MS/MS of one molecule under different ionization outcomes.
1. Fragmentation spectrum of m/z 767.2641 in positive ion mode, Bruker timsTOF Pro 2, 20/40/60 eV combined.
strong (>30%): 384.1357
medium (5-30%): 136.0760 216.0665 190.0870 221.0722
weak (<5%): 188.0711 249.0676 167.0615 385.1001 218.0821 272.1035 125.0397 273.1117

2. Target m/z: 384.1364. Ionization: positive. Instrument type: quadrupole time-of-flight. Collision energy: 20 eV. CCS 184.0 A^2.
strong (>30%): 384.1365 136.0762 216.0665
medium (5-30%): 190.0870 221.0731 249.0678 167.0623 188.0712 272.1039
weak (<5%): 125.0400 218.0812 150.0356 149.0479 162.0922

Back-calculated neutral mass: 383.1284 from 767.2641 as [2M+H]+, 383.1291 from 384.1364 as [M+H]+.
Question: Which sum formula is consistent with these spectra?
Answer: C20H18FN3O4
Question: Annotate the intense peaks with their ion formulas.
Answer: from the [2M+H]+ precursor, 384.1357 C20H19FN3O4+; 221.0722 C11H10FN2O2+; 188.0711 C11H10NO2+; 136.0760 C8H10NO+
Question: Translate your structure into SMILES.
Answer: COc1ccc(N2CC(c3nc(COc4cccc(F)c4)no3)CC2=O)cc1
